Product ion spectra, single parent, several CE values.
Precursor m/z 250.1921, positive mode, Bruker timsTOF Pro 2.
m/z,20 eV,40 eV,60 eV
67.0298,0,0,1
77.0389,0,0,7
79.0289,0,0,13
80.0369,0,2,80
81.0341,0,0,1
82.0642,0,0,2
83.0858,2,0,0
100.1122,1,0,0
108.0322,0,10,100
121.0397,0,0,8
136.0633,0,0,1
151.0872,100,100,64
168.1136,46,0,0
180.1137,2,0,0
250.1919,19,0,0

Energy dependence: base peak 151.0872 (C8H11N2O+) at low CE -> 108.0322 (C5H4N2O+) at high CE.
Q: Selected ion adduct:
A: [M+H-H2O]+
Q: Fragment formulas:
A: 168.1136 C8H14N3O+, 151.0872 C8H11N2O+, 108.0322 C5H4N2O+, 80.0369 C4H4N2+, 79.0289 C4H3N2+
Q: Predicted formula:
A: C14H25N3O2
Q: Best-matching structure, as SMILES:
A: CCCC(C)(O)CNC(=O)c1cc(CC(C)C)n[nH]1
Q: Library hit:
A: N-(2-hydroxy-2-methylpentyl)-3-(2-methylpropyl)-1H-pyrazole-5-carboxamide
